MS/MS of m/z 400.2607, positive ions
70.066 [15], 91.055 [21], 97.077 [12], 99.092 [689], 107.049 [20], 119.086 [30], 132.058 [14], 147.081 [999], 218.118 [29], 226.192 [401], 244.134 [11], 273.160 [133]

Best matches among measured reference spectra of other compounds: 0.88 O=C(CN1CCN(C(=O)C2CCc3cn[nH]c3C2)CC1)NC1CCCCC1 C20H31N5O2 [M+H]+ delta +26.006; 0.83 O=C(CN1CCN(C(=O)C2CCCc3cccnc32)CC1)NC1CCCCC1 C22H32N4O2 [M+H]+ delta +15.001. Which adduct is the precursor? [M+H]+. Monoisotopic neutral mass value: 399.2522. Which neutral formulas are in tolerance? C14H35FN7O3P (+2.8 ppm), C23H33N3O3 (+3.1 ppm), C17H38ClN3O5 (+8.6 ppm), C21H32F3N3O (+9.2 ppm); 45 CHNOPSFCl formulas within 10 ppm. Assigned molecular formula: C23H33N3O3. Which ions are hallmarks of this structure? 91.055 = benzyl/tropylium. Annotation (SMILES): O=C(CN1CCN(C(=O)C2CCCc3c(O)cccc32)CC1)NC1CCCCC1. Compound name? N-cyclohexyl-2-[4-(5-hydroxy-1,2,3,4-tetrahydronaphthalene-1-carbonyl)piperazin-1-yl]acetamide. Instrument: Bruker timsTOF Pro 2. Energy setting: 40 eV. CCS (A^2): 209.7.
